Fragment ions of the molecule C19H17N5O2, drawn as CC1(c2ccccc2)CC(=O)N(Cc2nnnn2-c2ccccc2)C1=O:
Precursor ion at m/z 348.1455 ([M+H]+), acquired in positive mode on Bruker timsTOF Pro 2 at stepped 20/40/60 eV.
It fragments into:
Abundant (30-100%)	131.058
Less abundant (5-30%)	91.055 [C7H7+],117.070 [C9H9+],145.065 [C10H9O+],174.092 [C11H12NO+],305.128,320.140,348.146 [C19H18N5O2+]
